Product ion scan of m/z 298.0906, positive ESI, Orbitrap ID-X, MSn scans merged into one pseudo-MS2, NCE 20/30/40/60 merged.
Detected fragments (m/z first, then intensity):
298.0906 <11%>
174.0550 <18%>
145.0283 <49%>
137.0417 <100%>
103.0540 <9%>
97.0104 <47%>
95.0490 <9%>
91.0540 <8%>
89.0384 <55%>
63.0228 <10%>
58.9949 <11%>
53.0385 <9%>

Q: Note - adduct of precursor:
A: [M+H-H2O]+
Q: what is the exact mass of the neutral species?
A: 315.0929
Q: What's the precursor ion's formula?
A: C17H16NO2S+
Q: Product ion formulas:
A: 174.0550 C10H8NO2+; 145.0283 C9H5O2+; 137.0417 C8H9S+; 97.0104 C5H5S+; 89.0384 C7H5+
Q: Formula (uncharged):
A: C17H17NO3S
Q: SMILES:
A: CC(O)(CNC(=O)c1cc2ccccc2o1)Cc1ccsc1
